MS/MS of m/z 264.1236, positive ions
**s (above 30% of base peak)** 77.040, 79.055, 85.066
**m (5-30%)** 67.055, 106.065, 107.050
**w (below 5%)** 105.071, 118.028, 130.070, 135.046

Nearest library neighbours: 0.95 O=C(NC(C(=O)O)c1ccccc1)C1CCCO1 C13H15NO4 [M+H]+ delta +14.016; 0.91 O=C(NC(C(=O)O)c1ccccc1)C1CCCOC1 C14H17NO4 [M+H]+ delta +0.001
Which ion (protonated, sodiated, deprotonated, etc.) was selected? [M+H]+
Exact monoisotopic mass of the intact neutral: 263.1158
State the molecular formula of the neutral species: C14H17NO4
Exercise: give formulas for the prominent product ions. 107.050 C7H7O+, 106.065 C7H8N+, 85.066 C5H9O+, 79.055 C6H7+, 77.040 C6H5+, 67.055 C5H7+
Indicative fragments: 77.040 = phenyl
What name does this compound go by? 2-[(5-methyloxolan-2-yl)formamido]-2-phenylacetic acid
SMILES: CC1CCC(C(=O)NC(C(=O)O)c2ccccc2)O1
Which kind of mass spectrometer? Bruker timsTOF Pro 2
Energy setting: 60 eV
Collision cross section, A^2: 158.5
